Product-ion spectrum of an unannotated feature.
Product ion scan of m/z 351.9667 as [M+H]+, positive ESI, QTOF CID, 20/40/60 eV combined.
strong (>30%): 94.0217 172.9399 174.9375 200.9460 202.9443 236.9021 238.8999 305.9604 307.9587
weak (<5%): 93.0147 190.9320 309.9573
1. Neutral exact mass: 350.9576
2. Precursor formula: C11H12BrFNO4S+
3. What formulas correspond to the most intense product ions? 305.9604 C10H10BrFNO2S+, 236.9021 C6H3BrFO2S+, 172.9399 C6H3BrF+, 94.0217 C6H3F+, 93.0147 C6H2F+
4. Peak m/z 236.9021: C6H3BrFO2S+
5. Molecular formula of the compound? C11H11BrFNO4S
6. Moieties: carboxylic acid; sulfonamide; benzene ring; pyrrolidine; aryl fluoride; aryl bromide
7. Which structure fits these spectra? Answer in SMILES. O=C(O)C1CCCN1S(=O)(=O)c1cccc(Br)c1F
